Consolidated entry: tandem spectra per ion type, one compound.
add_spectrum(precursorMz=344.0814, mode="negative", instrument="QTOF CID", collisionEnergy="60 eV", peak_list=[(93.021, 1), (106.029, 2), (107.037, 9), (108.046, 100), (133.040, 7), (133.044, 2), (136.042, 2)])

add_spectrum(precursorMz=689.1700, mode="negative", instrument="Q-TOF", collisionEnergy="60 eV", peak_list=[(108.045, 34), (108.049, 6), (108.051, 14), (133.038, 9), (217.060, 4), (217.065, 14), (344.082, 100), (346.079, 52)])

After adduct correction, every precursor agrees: 345.0887 from 344.0814 as [M-H]-; 345.0886 from 689.1700 as [2M-H]-.
Formula: C17H16ClN3O3
Fragments: from the [2M-H]- precursor, 344.082 C17H15ClN3O3-; 108.045 C6H6NO-
Smiles: Cc1cc(=O)[nH]cc1C(=O)NC1CCN(c2ccccc2Cl)C1=O
